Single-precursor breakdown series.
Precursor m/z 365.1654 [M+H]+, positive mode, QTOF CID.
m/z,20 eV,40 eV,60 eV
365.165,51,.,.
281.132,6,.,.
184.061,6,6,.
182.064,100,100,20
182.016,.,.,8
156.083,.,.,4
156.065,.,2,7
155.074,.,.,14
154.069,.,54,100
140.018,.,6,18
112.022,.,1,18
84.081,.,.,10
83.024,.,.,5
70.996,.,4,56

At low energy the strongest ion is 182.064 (C9H12NOS+), but at high energy 154.069 (C8H12NS+) outgrows it.
Major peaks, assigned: 182.064 C9H12NOS+, 154.069 C8H12NS+, 140.018 C6H6NOS+, 112.022 C5H6NS+, 84.081 C5H10N+
Which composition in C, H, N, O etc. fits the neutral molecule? C17H24N4O3S
Deduced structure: COC1CC(c2nnc(C)o2)N(C(=O)c2sc(CC(C)C)nc2C)C1
